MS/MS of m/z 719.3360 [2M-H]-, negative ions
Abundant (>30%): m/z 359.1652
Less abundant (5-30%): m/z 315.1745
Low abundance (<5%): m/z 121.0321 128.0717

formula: C16H28N2O5S
fragments: 315.1745 C15H27N2O3S-, 128.0717 C6H10NO2-
smiles: O=C(C1CCN(S(=O)(=O)CCCC)CC1)N1CCCCC1C(=O)O
instrument: Bruker timsTOF Pro 2
collision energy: 40 eV
ccs: 273.3
